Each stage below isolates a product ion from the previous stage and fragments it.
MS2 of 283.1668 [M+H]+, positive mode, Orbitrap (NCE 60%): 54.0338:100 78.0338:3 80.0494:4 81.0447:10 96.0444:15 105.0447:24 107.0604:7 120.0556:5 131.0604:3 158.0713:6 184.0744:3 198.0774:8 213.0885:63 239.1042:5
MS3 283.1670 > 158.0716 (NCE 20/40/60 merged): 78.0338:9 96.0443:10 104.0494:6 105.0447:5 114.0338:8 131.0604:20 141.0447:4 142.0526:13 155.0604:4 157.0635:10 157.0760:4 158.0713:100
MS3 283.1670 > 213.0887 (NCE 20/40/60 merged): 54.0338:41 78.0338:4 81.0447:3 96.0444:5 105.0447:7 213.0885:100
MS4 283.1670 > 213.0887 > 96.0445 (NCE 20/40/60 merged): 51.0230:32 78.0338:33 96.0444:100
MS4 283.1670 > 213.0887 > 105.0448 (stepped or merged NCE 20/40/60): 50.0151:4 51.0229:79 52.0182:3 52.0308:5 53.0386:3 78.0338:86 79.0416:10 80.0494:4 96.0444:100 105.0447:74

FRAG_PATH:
C15H19N6+ -(C5H10)-> C10H9N6+
Q: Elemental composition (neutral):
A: C15H18N6
Q: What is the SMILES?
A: CCC(CC)Nc1ccc2nnc(-c3ccccn3)n2n1
